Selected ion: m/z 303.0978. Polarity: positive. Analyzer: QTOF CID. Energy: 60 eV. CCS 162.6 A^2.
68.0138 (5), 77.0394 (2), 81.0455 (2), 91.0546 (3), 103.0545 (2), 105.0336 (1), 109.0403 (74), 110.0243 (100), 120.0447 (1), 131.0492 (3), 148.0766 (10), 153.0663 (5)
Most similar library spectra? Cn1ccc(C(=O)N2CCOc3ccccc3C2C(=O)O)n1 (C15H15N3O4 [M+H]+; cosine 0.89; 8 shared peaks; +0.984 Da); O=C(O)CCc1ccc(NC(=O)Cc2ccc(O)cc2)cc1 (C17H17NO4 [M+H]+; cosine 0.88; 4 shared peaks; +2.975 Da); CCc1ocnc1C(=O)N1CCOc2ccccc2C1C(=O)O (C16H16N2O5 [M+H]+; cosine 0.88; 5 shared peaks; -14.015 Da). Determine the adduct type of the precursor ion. [M+H]+. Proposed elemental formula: C15H14N2O5. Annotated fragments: 153.0663 C7H9N2O2+, 148.0766 C9H10NO+, 110.0243 C5H4NO2+, 109.0403 C5H5N2O+, 68.0138 C3H2NO+. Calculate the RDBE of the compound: 10. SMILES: Cc1ocnc1C(=O)N1CCOc2ccccc2C1C(=O)O. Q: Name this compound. 4-(5-methyl-1,3-oxazole-4-carbonyl)-2,3,4,5-tetrahydro-1,4-benzoxazepine-5-carboxylic acid.
